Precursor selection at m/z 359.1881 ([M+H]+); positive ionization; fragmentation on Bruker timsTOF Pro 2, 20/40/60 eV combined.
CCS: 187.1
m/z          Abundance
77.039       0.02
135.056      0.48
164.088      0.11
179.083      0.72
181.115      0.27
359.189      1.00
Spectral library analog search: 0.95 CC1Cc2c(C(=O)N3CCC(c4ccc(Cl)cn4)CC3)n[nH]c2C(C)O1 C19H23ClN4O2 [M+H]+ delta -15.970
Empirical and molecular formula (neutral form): C19H23FN4O2
Proposed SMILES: CC1Cc2c(C(=O)N3CCC(c4ccc(F)cn4)CC3)n[nH]c2C(C)O1
Which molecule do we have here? rac-2-{1-[(5R,7S)-5,7-dimethyl-1H,4H,5H,7H-pyrano[3,4-c]pyrazole-3-carbonyl]piperidin-4-yl}-5-fluoropyridine
